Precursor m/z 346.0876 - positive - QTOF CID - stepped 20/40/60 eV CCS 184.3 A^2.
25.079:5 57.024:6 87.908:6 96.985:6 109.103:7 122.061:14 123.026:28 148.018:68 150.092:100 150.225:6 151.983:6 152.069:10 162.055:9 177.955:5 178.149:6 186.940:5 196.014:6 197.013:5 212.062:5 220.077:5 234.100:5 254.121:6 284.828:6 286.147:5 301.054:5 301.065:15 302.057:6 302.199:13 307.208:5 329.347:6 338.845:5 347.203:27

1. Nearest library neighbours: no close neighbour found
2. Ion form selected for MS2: [M+H]+
3. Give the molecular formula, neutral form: C15H20ClNO4S
4. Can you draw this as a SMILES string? COC(=O)C1(NS(=O)(=O)c2cccc(Cl)c2)CCCCCC1
